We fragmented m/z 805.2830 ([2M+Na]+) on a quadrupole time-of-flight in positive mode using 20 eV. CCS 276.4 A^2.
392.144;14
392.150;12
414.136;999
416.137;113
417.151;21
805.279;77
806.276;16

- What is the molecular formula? C21H21N5OS
